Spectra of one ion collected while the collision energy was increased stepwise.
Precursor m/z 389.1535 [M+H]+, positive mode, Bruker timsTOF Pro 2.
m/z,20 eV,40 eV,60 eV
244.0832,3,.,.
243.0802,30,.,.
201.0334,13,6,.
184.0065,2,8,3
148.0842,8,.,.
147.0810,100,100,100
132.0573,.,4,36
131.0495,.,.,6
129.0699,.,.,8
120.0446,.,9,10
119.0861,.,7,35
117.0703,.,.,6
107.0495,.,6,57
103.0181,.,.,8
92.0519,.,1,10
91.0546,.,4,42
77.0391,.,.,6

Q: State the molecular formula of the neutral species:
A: C20H24N2O4S
Q: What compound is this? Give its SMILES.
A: CC(C)NS(=O)(=O)c1cccc(C(=O)NC2CCCc3c(O)cccc32)c1
